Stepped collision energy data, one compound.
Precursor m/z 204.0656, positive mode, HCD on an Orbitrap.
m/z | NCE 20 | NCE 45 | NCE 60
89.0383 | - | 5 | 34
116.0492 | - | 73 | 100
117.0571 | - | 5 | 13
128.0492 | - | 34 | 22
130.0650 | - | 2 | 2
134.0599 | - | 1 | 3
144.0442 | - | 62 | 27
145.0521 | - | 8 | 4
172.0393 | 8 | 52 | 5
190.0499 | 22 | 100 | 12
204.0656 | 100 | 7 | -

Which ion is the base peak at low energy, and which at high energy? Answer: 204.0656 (C11H10NO3+) and 116.0492 (C8H6N+), respectively.
1. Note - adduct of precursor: [M+H]+
2. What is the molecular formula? C11H9NO3
3. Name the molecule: 4-methoxyquinoline-3-carboxylic acid
4. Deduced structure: COc1c(C(=O)O)cnc2ccccc12
